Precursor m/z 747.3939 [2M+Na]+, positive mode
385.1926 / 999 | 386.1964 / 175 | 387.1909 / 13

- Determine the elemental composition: C20H30N2O2S
- Precursor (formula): C40H60N4NaO4S2+
- IHD? 7
- MS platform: Bruker timsTOF Pro 2
- Which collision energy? 60 eV
- CCS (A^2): 274.3
